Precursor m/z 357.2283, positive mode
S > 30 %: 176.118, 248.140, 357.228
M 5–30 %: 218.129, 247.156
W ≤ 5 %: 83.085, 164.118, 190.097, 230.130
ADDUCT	[M+H]+
NEUTRAL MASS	356.2212
FORMULA	C20H28N4O2
SMILES	O=C(C1CN(C(=O)C2CCCCC2)C1)N1CCC(c2ccncn2)CC1
INSTRUMENT	Orbitrap ID-X
COLLISION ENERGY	NCE 20%
